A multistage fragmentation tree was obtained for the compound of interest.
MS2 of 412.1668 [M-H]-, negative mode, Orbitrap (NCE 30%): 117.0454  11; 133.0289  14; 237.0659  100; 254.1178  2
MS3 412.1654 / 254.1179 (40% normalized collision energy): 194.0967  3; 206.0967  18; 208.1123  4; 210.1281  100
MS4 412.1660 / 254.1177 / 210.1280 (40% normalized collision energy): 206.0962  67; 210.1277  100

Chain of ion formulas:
C25H22N3O3-, minus C9H6N2O gives C16H16NO2-, minus CO2 gives C15H16N-
1. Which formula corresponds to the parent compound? C25H23N3O3
2. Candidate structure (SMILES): CCc1cccc(C)c1NC(=O)COc1ccccc1C(=O)Nc1ccc(C#N)cc1
